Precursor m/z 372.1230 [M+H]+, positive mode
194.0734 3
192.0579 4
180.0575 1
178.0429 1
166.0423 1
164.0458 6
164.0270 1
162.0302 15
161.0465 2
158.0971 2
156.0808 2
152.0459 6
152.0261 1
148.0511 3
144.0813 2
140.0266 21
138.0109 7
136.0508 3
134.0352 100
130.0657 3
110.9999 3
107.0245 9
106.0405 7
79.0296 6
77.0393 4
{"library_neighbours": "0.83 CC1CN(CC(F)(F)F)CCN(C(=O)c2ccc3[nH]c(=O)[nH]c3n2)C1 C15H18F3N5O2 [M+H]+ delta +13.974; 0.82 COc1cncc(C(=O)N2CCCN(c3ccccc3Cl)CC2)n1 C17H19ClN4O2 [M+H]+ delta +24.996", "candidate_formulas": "C18H18ClN5O2 (+2.2 ppm), C21H22FNS2 (-5.5 ppm), C17H22ClNO6 (+5.8 ppm); 108 CHNOPSFCl formulas within 10 ppm", "formula": "C18H18ClN5O2", "fragments": "192.0579 C11H11ClN+; 164.0458 C7H6N3O2+; 162.0302 C7H4N3O2+; 140.0266 C7H7ClN+; 138.0109 C7H5ClN+; 134.0352 C6H4N3O+; 106.0405 C5H4N3+; 77.0393 C6H5+", "groups": "amide; aniline nitrogen; benzene ring; pyridine; pyrrolidine; imidazole; aryl chloride", "smiles": "O=C(NCC1CCN(c2ccccc2Cl)C1)c1ccc2[nH]c(=O)[nH]c2n1", "instrument": "Bruker timsTOF Pro 2", "collision_energy": "60 eV", "ccs": "188.8"}
